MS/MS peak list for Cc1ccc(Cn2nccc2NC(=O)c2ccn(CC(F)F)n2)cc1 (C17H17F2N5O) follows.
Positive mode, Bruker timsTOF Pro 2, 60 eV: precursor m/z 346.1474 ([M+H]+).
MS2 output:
medium, 5–30 %:
77.039 [C6H5+] / 79.055 [C6H7+] / 103.055 [C8H7+] / 159.037 [C6H5F2N2O+]
large, > 30 %:
105.070 [C8H9+]
CCS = 185.1
